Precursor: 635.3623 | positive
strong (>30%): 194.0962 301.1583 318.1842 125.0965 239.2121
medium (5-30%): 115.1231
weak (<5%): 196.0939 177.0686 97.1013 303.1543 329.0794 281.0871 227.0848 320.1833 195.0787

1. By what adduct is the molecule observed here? [2M+H]+
2. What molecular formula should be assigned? C14H27N3O3S
3. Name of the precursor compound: N-{[1-(2,2,3,3-tetramethylcyclopropanecarbonyl)piperidin-3-yl]methyl}aminosulfonamide
4. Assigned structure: CC1(C)C(C(=O)N2CCCC(CNS(N)(=O)=O)C2)C1(C)C
5. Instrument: Bruker timsTOF Pro 2
6. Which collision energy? 40 eV
7. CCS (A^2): 237.3
